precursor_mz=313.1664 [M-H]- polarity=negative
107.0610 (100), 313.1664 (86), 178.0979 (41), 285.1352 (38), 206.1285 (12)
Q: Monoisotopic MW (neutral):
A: 314.1743
Q: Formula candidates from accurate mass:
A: C17H22N4O2 (-1.9 ppm), C12H22F4N4O (+2.2 ppm), C8H24FN8O2P (-2.3 ppm), C10H22N10S (-4.1 ppm); 15 CHNOPSFCl formulas within 5 ppm
Q: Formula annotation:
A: C17H22N4O2
Q: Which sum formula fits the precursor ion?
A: C17H21N4O2-
Q: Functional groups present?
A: amide; pyridine; imidazole
Q: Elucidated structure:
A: CCOc1ncccc1CNC(=O)C1CCc2nc(C)[nH]c2C1
Q: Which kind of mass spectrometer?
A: Orbitrap ID-X
Q: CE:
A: merged NCE 20/30/45/60
